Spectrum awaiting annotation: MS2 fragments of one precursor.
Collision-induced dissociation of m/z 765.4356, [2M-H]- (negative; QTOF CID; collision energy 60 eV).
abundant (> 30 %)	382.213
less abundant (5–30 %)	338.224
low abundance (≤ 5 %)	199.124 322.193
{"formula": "C22H29N3O3", "smiles": "Cc1nn(-c2ccc(C(=O)NC3CCCC3(C)C)cc2)c(C)c1CCC(=O)O"}
